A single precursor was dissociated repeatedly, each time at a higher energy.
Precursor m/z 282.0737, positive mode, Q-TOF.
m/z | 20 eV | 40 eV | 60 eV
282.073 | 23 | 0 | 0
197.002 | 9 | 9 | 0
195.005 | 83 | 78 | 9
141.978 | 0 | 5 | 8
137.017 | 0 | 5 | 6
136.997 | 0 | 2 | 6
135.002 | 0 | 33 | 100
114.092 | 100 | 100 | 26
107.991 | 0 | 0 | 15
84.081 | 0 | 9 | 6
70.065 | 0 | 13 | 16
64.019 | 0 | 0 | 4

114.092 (C6H12NO+) rules the low-energy spectrum, and 135.002 (C6H3N2S+) rules the high-energy one.
1. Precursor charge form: [M+H]+
2. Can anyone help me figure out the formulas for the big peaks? 195.005 C8H7N2S2+; 135.002 C6H3N2S+; 114.092 C6H12NO+; 70.065 C4H8N+
3. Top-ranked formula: C12H15N3OS2
4. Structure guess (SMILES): c1nc(SCCN2CCOCC2)c2sccc2n1
